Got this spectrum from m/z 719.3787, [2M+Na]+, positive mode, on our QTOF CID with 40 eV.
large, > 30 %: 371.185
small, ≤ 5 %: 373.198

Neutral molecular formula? C21H24N4O. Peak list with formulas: 371.185 C21H24N4NaO+.
